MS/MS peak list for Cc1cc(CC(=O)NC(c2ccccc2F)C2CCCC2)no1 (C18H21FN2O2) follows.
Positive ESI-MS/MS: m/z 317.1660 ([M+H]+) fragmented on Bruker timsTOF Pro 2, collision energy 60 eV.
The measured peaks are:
# dominant
109.045 [C7H6F+]
# intermediate
83.029	96.044 [C5H6NO+]	115.053 [C9H7+]	124.039 [C6H6NO2+]	135.061 [C9H8F+]
# minor
133.045 [C9H6F+]
Collision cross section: 168.5
